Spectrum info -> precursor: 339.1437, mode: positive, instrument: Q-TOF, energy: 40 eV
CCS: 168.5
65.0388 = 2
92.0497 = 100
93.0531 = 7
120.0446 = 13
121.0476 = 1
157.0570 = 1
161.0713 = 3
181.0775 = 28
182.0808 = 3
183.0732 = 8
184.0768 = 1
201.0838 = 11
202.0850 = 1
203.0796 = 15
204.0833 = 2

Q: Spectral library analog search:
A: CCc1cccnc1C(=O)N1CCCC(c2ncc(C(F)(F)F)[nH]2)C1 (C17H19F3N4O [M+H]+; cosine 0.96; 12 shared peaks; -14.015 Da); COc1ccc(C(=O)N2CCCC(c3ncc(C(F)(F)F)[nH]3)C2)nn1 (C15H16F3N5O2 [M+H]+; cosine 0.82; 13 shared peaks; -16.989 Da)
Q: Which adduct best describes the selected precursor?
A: [M+H]+
Q: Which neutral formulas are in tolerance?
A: C18H21ClF2N2 (+0.9 ppm), C16H17F3N4O (+2.9 ppm), C14H22N6S2 (+5.0 ppm); 56 CHNOPSFCl formulas within 10 ppm
Q: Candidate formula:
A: C16H17F3N4O
Q: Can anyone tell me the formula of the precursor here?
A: C16H18F3N4O+
Q: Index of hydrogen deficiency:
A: 9
Q: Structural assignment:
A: Cc1cccnc1C(=O)N1CCCC(c2ncc(C(F)(F)F)[nH]2)C1
